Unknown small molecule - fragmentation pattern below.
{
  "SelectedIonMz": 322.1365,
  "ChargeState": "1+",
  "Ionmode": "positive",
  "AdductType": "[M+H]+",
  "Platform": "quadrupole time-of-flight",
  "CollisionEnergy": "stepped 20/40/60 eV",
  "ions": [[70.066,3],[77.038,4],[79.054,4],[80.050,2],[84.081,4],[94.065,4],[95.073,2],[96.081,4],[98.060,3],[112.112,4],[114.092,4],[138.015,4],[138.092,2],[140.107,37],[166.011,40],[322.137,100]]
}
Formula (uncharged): C16H17F2N3O2. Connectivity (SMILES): N#Cc1cc(F)c(C(=O)NCC2CN(C3CC3)CCO2)c(F)c1. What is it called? 4-cyano-N-[(4-cyclopropylmorpholin-2-yl)methyl]-2,6-difluorobenzamide.
